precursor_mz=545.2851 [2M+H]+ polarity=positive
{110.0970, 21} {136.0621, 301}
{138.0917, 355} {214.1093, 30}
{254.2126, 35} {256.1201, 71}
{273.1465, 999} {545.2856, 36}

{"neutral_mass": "272.1386", "formula": "C13H16N6O", "fragments": "273.1465 C13H17N6O+; 256.1201 C13H14N5O+; 138.0917 C8H12NO+; 136.0621 C5H6N5+", "smiles": "O=C1CCC(Nc2nccn3cnnc23)C2(CCC2)N1", "instrument": "Bruker timsTOF Pro 2", "collision_energy": "20/40/60 eV combined", "ccs": "224.3"}
